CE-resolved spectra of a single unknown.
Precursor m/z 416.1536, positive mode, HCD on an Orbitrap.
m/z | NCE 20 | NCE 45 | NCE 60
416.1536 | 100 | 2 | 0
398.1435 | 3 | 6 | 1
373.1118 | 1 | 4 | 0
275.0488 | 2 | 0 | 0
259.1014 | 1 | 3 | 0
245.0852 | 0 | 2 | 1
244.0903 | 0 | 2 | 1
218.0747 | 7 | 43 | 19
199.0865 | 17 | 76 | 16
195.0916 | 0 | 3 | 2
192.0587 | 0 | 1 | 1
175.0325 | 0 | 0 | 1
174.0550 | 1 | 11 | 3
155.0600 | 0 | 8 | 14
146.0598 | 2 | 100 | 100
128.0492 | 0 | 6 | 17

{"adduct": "[M+H]+", "fragments": "218.0747 C11H12N3S+; 199.0865 C12H11N2O+; 155.0600 C10H7N2+; 128.0492 C9H6N+", "formula": "C23H21N5OS", "smiles": "Cc1csc(-c2ccc(N3CCN(C(=O)c4ccc5ccccc5n4)CC3)nc2)n1", "name": "2-{4-[5-(4-METHYL-1,3-THIAZOL-2-YL)PYRIDIN-2-YL]PIPERAZINE-1-CARBONYL}QUINOLINE"}
